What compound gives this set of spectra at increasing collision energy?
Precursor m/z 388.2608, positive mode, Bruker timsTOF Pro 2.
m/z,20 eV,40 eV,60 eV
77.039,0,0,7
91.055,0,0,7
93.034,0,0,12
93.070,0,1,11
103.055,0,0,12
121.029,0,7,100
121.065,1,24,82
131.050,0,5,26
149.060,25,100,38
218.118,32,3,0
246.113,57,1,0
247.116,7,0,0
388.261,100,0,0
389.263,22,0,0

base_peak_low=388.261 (C22H34N3O3+); base_peak_high=121.029 (C7H5O2+)
Note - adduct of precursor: [M+H]+
What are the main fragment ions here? 246.113 C14H16NO3+; 218.118 C13H16NO2+; 149.060 C9H9O2+; 131.050 C9H7O+; 121.065 C8H9O+; 121.029 C7H5O2+; 103.055 C8H7+; 93.070 C7H9+
Chemical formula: C22H33N3O3
Proposed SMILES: CCOc1ccccc1C(=O)N1CCCC1C(=O)N1CCC(CN(C)CC)C1
